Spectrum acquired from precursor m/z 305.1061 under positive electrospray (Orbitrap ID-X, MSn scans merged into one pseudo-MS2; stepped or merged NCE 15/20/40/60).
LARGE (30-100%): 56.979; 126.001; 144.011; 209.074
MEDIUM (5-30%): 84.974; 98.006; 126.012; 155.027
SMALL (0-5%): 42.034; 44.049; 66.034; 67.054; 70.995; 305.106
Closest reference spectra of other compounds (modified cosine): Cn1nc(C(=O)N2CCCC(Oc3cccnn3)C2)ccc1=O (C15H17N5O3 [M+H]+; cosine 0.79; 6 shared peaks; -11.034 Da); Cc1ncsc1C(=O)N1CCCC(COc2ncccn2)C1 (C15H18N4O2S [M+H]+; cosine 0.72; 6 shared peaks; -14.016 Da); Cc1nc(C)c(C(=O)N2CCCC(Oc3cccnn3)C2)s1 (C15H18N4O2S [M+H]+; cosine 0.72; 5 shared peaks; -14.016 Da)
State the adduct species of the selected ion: [M+H]+
Neutral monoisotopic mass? 304.0994
Candidate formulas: C13H18ClFN2O3 (-0.6 ppm), C14H16N4O2S (-1.9 ppm), C14H22ClO3P (-2.3 ppm), C15H22Cl2O2 (-2.8 ppm), C16H17ClN2O2 (+3.2 ppm); 23 CHNOPSFCl formulas within 5 ppm
Which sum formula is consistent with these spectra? C14H16N4O2S
Neutral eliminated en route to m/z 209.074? C4H4N2O
Structural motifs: amide; piperidine; thiazole
What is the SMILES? Cc1nc(C(=O)N2CCCC(Oc3cnccn3)C2)cs1
